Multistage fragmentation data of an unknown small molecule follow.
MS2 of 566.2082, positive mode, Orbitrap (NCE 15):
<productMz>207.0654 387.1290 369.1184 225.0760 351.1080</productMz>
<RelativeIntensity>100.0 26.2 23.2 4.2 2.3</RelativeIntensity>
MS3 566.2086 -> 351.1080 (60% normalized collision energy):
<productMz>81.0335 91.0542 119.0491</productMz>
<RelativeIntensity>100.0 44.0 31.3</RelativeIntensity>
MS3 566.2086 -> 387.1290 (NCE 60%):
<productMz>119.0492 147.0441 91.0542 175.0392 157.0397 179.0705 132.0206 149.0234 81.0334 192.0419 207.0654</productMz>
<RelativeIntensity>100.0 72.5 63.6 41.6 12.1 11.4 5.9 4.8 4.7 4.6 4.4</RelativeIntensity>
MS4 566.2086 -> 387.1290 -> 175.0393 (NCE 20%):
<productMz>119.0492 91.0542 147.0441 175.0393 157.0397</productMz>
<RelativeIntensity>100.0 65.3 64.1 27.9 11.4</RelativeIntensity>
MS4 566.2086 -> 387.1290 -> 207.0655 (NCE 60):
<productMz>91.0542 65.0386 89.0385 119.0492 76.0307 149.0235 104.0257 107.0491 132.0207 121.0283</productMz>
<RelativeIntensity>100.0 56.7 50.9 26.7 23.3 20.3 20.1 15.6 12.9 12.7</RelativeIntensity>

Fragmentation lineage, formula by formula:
C23H36NO15+ -(C6H17NO7)-> C17H19O8+
C23H36NO15+ -(C6H13NO5)-> C17H23O10+ -(C7H16O7)-> C10H7O3+
C23H36NO15+ -(C6H13NO5)-> C17H23O10+ -(C6H12O6)-> C11H11O4+
{"adduct": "[M+NH4]+", "formula": "C23H32O15", "smiles": "OC1C(O)C(CO)OC1(CO)OC1OC(COC(=O)C=Cc2cc(OC)c(O)c(OC)c2)C(O)C(O)C1O", "name": "Sibiricose A1", "reported_from": "Polygala sibirica, Polygala arillata"}
